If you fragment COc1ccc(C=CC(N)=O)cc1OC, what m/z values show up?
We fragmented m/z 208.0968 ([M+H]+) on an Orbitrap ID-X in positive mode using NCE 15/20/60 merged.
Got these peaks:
moz:91.0540, abundance:12, assignment:C7H7+
moz:102.0462, abundance:4, assignment:C8H6+
moz:103.0540, abundance:5, assignment:C8H7+
moz:105.0333, abundance:6, assignment:C7H5O+
moz:119.0491, abundance:11, assignment:C8H7O+
moz:120.0570, abundance:4, assignment:C8H8O+
moz:132.0569, abundance:9, assignment:C9H8O+
moz:133.0284, abundance:8
moz:147.0442, abundance:4, assignment:C9H7O2+
moz:148.0520, abundance:6, assignment:C9H8O2+
moz:191.0704, abundance:100, assignment:C11H11O3+
moz:208.0972, abundance:20, assignment:C11H14NO3+
